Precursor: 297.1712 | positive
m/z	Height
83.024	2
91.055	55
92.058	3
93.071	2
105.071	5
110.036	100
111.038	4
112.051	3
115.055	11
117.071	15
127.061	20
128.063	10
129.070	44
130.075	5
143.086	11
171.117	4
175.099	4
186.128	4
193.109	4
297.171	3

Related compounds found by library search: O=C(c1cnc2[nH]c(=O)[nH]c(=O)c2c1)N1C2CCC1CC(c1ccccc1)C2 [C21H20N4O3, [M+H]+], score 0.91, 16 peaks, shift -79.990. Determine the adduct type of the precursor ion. [M+H]+. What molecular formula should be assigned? C17H20N4O. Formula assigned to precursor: C17H21N4O+. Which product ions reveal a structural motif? 91.055 = benzyl/tropylium. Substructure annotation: amide, benzene ring, piperidine, pyrrolidine. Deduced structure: Cn1cnc(C(=O)N2C3CCC2CC(c2ccccc2)C3)n1. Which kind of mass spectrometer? Bruker timsTOF Pro 2. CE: 40 eV. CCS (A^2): 170.6.
